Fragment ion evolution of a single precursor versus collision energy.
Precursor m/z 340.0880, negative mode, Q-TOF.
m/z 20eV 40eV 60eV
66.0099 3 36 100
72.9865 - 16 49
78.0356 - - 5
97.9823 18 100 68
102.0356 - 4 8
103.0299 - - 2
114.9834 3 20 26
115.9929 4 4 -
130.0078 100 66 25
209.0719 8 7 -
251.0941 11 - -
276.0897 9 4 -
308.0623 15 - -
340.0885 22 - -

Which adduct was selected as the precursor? [M-H]-
So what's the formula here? C16H15N5O2S
What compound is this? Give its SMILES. COc1nnc(NC(=O)NC(c2ccccc2)c2ccncc2)s1
Compound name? 3-(5-methoxy-1,3,4-thiadiazol-2-yl)-1-[phenyl(pyridin-4-yl)methyl]urea
